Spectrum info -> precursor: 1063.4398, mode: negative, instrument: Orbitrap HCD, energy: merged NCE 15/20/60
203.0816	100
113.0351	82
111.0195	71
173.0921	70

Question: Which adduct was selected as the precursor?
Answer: [M+HCOO]-
Question: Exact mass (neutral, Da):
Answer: 1018.4405
Question: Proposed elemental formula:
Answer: C49H66N10O10S2
Question: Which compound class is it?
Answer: Carboxylic acids and derivatives / Amino acids, peptides, and analogues
Question: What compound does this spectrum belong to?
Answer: Octreotide
Question: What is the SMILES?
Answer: CC(O)C(CO)NC(=O)C1CSSCC(NC(=O)C(N)Cc2ccccc2)C(=O)NC(Cc2ccccc2)C(=O)NC(Cc2c[nH]c3ccccc23)C(=O)NC(CCCCN)C(=O)NC(C(C)O)C(=O)N1
